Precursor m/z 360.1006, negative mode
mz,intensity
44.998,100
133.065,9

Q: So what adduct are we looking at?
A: [M+HCOO]-
Q: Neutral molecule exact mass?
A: 315.1026
Q: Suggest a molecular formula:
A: C18H18ClNO2
Q: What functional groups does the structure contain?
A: amide; benzene ring; aryl chloride
Q: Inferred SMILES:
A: O=C(NCCc1cccc(Cl)c1)C1COc2ccccc2C1
Q: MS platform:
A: Orbitrap ID-X
Q: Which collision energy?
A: 60% (normalized)
